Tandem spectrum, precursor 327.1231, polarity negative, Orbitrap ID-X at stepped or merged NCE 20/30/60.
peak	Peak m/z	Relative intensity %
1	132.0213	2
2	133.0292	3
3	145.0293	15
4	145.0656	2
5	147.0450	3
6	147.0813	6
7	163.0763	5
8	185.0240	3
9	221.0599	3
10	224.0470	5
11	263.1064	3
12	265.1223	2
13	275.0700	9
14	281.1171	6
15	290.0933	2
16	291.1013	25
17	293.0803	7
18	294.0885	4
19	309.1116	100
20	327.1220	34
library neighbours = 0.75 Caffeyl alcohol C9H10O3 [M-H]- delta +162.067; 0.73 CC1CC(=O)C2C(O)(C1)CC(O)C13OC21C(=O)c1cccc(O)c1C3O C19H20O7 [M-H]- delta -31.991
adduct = [M-H]-
candidate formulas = C17H22F2O2S (-1.5 ppm), C20H21FOS (+2.0 ppm), C19H20O5 (-2.1 ppm), C12H17FN6O4 (+2.6 ppm), C20H24S2 (-4.8 ppm); 27 CHNOPSFCl formulas within 5 ppm
formula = C19H20O5
class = Benzenoids / Tetralins
name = Panglimycin C
smiles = CC1CC(=O)C2=C(CCC3(O)C2C(=O)c2cccc(O)c2C3O)C1
